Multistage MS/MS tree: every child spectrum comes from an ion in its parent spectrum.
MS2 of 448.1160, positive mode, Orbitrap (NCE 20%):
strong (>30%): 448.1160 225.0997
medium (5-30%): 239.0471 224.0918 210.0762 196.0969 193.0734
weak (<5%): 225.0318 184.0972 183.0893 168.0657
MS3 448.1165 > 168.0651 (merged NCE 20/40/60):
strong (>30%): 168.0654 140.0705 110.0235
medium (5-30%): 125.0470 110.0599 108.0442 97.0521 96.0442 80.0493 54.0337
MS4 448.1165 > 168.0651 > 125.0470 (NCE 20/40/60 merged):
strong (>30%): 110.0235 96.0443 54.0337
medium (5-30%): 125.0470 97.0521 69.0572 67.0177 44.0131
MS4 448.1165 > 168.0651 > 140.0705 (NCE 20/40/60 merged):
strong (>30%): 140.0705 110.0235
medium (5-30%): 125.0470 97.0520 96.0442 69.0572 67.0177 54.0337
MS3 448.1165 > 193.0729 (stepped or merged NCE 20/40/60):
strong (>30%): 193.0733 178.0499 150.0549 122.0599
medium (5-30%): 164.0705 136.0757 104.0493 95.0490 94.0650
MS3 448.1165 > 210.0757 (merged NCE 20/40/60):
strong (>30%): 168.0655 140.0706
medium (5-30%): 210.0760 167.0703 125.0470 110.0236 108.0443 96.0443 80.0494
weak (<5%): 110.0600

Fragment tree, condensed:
C22H23ClNO7+ -(C14H13ClO4)-> C8H10NO3+ -(C2H3O)-> C6H7NO2+
C22H23ClNO7+ -(C14H13ClO4)-> C8H10NO3+ -(CO)-> C7H10NO2+
C22H23ClNO7+ -(C12H12ClO4)-> C10H11NO3+
C22H23ClNO7+ -(C12H11ClO3)-> C10H12NO4+
adduct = [M+H]+
formula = C22H22ClNO7
smiles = COc1cc(NC(=O)COc2cc3oc(=O)c(C)c(C)c3cc2Cl)cc(OC)c1OC
name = 2-[(6-chloro-3,4-dimethyl-2-oxo-2H-chromen-7-yl)oxy]-N-(3,4,5-trimethoxyphenyl)acetamide
